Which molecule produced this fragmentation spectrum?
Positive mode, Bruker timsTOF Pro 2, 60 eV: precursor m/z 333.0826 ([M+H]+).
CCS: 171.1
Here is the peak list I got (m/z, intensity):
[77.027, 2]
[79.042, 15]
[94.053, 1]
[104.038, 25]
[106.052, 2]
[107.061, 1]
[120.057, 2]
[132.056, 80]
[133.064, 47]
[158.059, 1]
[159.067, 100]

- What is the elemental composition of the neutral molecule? C15H13FN4O2S
- Structure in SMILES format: Cc1ccc(S(=O)(=O)Nc2cnccc2-n2cccn2)c(F)c1
